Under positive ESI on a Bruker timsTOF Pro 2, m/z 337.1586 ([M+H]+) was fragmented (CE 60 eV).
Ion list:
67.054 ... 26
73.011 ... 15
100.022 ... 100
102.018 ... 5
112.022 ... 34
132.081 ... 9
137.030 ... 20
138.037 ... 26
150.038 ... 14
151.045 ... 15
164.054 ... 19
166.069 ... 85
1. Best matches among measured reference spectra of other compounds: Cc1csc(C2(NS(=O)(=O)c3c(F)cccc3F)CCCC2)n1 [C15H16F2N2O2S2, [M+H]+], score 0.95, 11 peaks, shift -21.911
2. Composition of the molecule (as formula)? C17H24N2O3S
3. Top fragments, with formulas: 166.069 C9H12NS+; 112.022 C5H6NS+; 100.022 C4H6NS+
4. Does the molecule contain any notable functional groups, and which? ester; amide; methoxy; thiazole
5. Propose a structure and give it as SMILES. COC(=O)C1CCCC1C(=O)NC1(c2nc(C)cs2)CCCC1
6. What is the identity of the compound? methyl 2-{[1-(4-methyl-1,3-thiazol-2-yl)cyclopentyl]carbamoyl}cyclopentane-1-carboxylate
